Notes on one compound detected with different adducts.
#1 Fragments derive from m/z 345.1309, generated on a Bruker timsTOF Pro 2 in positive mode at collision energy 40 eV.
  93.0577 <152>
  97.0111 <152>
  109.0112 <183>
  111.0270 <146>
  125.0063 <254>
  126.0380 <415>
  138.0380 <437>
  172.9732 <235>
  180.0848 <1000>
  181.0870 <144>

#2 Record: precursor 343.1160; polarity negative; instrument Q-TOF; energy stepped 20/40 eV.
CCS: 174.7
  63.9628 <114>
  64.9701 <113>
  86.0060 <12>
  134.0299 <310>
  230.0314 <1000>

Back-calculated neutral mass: 344.1236 from 345.1309 as [M+H]+; 344.1233 from 343.1160 as [M-H]-.
- So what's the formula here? C15H24N2O3S2
- Identify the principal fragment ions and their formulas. from the [M+H]+ precursor, 180.0848 C10H14NS+, 172.9732 C6H5O2S2+, 138.0380 C7H8NS+, 126.0380 C6H8NS+, 109.0112 C6H5S+
- Deduced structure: s1c(CCNC(=O)C(C)(C)C)ccc1S(=O)(=O)N1CC(C)C1
- Name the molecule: 2,2-dimethyl-N-(2-{5-[(3-methylazetidin-1-yl)sulfonyl]thiophen-2-yl}ethyl)propanamide
